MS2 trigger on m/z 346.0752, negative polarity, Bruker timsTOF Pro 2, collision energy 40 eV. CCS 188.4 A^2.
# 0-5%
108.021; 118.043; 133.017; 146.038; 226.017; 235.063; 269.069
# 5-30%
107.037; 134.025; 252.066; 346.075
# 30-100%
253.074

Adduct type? [M-H]-. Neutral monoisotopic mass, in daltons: 347.0827. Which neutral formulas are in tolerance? C17H17NO5S (-0.8 ppm), C12H21Cl2F2N3S (+6.8 ppm), C9H18FN3O8S (+7.5 ppm), C16H18N3O2PS (-9.4 ppm); 88 CHNOPSFCl formulas within 10 ppm. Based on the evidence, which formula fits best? C17H17NO5S. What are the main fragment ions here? 253.074 C15H11NO3-, 252.066 C15H10NO3-, 146.038 C9H6O2-, 134.025 C7H4NO2-, 107.037 C6H5NO-. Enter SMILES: c1(NC(=O)c2ccc3c(c2)CCO3)cc(S(=O)(=O)CC)ccc1O.
